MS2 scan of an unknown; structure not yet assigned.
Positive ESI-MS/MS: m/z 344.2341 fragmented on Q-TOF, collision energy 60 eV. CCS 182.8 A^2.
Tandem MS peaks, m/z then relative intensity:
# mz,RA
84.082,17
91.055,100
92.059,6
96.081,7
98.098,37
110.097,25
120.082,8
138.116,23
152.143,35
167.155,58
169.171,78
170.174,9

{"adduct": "[M+H]+", "neutral_mass": "343.2260", "diagnostic_ions": "91.055 = benzyl/tropylium, 84.082 = tetrahydropyridinium (piperidine type)", "formula": "C20H29N3O2", "groups": "amide; tertiary amine; benzene ring; piperidine; piperazine", "smiles": "CCC1CN2CCCCC2CN1C(=O)CNC(=O)Cc1ccccc1"}
